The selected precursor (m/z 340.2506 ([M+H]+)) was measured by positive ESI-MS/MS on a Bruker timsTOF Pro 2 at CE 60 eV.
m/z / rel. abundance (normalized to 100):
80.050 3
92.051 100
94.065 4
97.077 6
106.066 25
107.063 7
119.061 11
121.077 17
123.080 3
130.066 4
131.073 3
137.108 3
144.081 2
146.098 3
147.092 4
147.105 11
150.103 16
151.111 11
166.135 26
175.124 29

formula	C20H29N5
smiles	Cc1cc(N(C)C2CCN(Cc3ccncc3)CC2)nc(C(C)C)n1
